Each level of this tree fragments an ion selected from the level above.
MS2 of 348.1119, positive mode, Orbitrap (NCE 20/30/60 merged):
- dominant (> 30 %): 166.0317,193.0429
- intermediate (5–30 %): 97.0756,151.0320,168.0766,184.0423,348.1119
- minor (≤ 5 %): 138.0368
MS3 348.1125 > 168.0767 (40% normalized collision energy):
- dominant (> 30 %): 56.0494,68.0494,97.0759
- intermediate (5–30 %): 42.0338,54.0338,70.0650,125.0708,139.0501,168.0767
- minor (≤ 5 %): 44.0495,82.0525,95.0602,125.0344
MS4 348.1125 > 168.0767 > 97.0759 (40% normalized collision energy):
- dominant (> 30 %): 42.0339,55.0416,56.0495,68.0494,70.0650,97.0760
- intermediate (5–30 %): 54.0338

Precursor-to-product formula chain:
C15H18N5O3S+ -(C8H8N2OS)-> C7H10N3O2+ -(C2HNO2)-> C5H9N2+
Adduct: [M+H]+
Formula: C15H17N5O3S
Smiles: Cc1sc2nc(CN3CCN4C(=O)NC(=O)C4C3)[nH]c(=O)c2c1C
